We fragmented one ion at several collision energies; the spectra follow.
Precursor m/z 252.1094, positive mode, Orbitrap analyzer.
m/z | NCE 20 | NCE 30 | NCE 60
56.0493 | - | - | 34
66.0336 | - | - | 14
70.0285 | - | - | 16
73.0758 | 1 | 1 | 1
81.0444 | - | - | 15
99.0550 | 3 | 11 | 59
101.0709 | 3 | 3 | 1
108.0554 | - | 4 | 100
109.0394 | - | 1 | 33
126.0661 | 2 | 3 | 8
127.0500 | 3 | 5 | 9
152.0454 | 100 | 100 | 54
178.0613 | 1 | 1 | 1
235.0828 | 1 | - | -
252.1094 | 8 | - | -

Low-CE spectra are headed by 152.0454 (C6H6N3O2+); high-CE spectra are headed by 108.0554 (C5H6N3+).
- Give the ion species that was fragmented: [M+H]+
- What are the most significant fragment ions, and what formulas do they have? 152.0454 C6H6N3O2+, 109.0394 C5H5N2O+, 108.0554 C5H6N3+, 99.0550 C4H7N2O+, 81.0444 C4H5N2+, 70.0285 C3H4NO+, 66.0336 C4H4N+, 56.0493 C3H6N+
- Formula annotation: C10H13N5O3
- Putative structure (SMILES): COc1nccc(NC(=O)N2CCNC(=O)C2)n1
